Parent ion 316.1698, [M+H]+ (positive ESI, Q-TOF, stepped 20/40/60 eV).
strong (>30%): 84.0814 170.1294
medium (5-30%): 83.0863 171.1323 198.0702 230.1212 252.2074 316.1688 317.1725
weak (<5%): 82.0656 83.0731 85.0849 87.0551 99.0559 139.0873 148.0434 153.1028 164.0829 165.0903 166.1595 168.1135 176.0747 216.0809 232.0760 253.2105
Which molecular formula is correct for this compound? C14H25N3O3S. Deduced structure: C1CC(N2CCNC2=O)CN(S(=O)(=O)CC(C)C2CC2)C1.
